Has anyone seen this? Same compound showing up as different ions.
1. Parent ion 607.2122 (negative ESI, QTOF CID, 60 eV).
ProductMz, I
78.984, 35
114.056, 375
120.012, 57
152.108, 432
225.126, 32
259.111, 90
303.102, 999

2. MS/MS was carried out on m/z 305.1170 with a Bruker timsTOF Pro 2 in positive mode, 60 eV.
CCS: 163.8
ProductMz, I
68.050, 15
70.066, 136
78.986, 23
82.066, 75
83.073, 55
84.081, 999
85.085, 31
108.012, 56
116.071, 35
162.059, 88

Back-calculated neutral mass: 304.1097 from 607.2122 as [2M-H]-; 304.1097 from 305.1170 as [M+H]+.
{"formula": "C12H20N2O5S", "fragments": "from the [M+H]+ precursor, 162.059 C6H12NO2S+; 108.012 C2H6NO2S+; 84.081 C5H10N+; 82.066 C5H8N+; 70.066 C4H8N+", "smiles": "CS(=O)(=O)N1CCCC(C(=O)N2CCCC2C(=O)O)C1"}
